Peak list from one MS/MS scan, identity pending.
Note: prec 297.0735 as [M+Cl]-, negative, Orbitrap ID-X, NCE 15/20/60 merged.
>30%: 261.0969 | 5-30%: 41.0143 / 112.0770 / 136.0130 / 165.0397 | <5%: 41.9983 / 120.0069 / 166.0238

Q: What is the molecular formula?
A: C10H13F3N4O
Q: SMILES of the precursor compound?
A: [nH]1nc(C(F)(F)F)nc1CNC(=O)C1CCCC1
